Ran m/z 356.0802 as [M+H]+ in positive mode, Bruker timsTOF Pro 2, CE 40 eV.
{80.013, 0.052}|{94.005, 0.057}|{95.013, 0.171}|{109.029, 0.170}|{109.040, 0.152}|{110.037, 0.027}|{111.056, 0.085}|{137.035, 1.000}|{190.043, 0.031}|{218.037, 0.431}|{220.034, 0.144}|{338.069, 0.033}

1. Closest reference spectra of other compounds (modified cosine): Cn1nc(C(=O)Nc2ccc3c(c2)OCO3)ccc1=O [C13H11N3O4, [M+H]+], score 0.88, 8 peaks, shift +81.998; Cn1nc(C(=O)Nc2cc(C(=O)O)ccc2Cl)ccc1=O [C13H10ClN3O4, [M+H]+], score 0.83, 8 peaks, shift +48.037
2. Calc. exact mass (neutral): 355.0724
3. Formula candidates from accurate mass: C18H14ClN3O3 (+1.6 ppm), C8H17F3N3O7P (-7.6 ppm), C13H16F3NO5S (+7.9 ppm); 114 CHNOPSFCl formulas within 10 ppm
4. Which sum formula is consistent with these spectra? C18H14ClN3O3
5. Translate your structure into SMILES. Cn1nc(C(=O)Nc2ccc(Oc3ccccc3Cl)cc2)ccc1=O
